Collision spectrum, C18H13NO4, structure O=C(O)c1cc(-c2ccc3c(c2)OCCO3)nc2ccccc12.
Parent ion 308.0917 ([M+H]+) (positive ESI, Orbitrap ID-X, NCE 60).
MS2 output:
| Mass | Relative intensity |
| :-: | :-: |
| 252.0656 | 100 |
| 224.0707 | 48 |
| 308.0919 | 19 |
| 236.0707 | 8 |
| 191.0729 | 5 |
| 180.0808 | 5 |
| 208.0758 | 4 |
| 192.0807 | 3 |
